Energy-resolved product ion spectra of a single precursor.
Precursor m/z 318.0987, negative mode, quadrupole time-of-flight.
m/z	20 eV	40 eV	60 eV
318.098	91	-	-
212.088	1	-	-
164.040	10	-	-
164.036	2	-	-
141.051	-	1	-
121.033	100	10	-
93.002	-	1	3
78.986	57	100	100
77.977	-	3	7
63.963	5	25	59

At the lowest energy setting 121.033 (C4H9O2S-) is the base peak; at the highest, 78.986 (CH3O2S-) is.
- How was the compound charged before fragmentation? [M-H]-
- MS2 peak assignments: 121.033 C4H9O2S-, 78.986 CH3O2S-, 63.963 O2S-
- Molecular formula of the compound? C14H19F2NO3S
- Top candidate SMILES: CCCS(=O)(=O)CC(=O)NCC(C)c1ccc(F)c(F)c1
